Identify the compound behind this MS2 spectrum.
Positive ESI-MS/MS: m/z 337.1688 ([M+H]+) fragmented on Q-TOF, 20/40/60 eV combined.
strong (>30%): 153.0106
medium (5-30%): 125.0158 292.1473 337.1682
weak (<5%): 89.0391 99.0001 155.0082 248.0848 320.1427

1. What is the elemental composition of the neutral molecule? C18H25ClN2O2
2. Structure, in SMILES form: C(C)(C)(CC1CCCN(C(=O)c2ccc(C)cc2Cl)C1)C(N)=O
